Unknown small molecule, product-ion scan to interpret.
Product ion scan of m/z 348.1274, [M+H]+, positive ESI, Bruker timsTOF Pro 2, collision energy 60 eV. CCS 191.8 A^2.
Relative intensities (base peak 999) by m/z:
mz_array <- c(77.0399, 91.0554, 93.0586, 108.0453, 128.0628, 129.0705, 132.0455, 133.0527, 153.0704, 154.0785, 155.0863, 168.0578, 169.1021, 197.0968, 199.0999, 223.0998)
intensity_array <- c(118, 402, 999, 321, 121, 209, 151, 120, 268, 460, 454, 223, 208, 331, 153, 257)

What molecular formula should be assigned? C18H21NO4S. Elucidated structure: CCCS(=O)(=O)CC(=O)Nc1ccc(Oc2ccc(C)cc2)cc1. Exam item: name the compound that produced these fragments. N-[4-(4-methylphenoxy)phenyl]-2-(propane-1-sulfonyl)acetamide.
